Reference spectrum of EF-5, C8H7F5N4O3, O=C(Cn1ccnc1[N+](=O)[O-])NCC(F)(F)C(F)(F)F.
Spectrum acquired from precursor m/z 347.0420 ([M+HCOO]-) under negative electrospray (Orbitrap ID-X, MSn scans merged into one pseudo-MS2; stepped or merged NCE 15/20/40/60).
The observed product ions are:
- MAJOR: 301.0360 [C8H6F5N4O3-],125.0467 [C4H5N4O-],112.0149 [C3H2N3O2-],45.9931 [NO2-],41.9984 [CNO-]
- MODERATE: 254.0352 [C8H5F5N3O-],108.0203 [C4H2N3O-],96.0201 [C3H2N3O-]
